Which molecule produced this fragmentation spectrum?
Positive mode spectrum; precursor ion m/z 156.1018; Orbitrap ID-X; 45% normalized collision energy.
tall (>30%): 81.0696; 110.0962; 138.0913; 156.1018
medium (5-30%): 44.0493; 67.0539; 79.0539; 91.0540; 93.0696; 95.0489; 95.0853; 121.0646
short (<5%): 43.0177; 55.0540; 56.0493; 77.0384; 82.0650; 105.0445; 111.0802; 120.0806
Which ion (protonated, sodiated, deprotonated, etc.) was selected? [M+H]+. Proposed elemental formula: C8H13NO2. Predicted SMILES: O=C(O)C1C2CCC1CNC2. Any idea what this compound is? 3-AZABICYCLO[3.2.1]OCTANE-8-CARBOXYLIC ACID.
